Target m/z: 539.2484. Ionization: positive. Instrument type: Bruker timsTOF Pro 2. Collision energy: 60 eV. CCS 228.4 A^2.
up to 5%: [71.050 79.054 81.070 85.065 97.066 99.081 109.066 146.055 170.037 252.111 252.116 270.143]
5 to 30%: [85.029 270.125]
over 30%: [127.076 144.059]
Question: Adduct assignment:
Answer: [2M+H]+
Question: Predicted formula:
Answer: C12H19N3O2S
Question: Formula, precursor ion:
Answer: C24H39N6O4S2+
Question: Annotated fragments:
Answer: 170.037 C6H8N3OS+, 144.059 C5H10N3S+, 127.076 C7H11O2+, 85.029 C4H5O2+, 81.070 C6H9+
Question: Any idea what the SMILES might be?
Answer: CC(C)c1nnc(NC(=O)CCC2CCCO2)s1
